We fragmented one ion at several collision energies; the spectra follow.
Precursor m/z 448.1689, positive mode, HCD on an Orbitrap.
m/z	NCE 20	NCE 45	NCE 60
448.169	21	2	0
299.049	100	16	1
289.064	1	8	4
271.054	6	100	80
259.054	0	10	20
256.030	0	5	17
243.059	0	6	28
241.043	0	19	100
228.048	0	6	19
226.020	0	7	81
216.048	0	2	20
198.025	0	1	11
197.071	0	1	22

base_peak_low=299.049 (C15H11N2O3S+); base_peak_high=241.043 (C13H9N2OS+)
Precursor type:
[M+H]+
Which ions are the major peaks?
299.049 C15H11N2O3S+; 271.054 C14H11N2O2S+; 259.054 C13H11N2O2S+; 256.030 C13H8N2O2S+; 243.059 C13H11N2OS+; 241.043 C13H9N2OS+; 226.020 C12H6N2OS+; 198.025 C11H6N2S+
Composition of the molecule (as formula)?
C25H25N3O3S
Deduced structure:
CCc1cccc(CC)c1NC(=O)Cn1cnc2scc(-c3ccc(OC)cc3)c2c1=O
Which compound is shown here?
N-(2,6-diethylphenyl)-2-(5-(4-methoxyphenyl)-4-oxothieno[2,3-d]pyrimidin-3(4H)-yl)acetamide
